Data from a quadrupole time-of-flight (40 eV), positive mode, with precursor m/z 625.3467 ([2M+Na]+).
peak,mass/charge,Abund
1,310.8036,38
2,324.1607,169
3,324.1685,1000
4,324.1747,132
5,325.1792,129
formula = C17H23N3O2
precursor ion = C34H46N6NaO4+
fragments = 324.1685 C17H23N3NaO2+
